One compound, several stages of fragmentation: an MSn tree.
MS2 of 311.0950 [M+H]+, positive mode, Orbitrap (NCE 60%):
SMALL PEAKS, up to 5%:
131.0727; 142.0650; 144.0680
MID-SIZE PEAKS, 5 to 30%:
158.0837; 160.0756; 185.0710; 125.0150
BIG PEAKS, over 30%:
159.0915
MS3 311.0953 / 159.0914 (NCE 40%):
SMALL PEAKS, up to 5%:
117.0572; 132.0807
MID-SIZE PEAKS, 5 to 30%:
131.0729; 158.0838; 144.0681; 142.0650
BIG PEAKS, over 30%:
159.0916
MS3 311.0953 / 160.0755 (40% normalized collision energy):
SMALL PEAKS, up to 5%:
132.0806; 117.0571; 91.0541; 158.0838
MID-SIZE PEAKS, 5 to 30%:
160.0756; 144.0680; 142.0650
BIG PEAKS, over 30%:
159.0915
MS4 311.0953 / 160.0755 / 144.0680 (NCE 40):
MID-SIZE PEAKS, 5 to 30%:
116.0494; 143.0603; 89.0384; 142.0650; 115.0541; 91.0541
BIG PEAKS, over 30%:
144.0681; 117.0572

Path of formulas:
C18H16ClN2O+, minus C8H5ClO gives C10H11N2+
Composition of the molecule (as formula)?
C18H15ClN2O
Translate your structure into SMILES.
Cc1ccc2c(NC(=O)Cc3ccc(Cl)cc3)cccc2n1
